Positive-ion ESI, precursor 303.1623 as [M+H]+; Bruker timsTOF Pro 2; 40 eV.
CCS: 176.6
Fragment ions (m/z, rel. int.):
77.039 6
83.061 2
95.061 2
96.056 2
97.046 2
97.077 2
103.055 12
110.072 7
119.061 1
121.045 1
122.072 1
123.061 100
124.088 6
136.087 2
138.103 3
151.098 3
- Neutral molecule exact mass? 302.1543
- Which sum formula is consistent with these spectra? C16H19FN4O
- Major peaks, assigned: 138.103 C7H12N3+, 123.061 C8H8F+, 77.039 C6H5+
- Structural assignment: C1CN(Cc2cc(F)ccc2C)CC(=O)N1c1cnn(C)c1
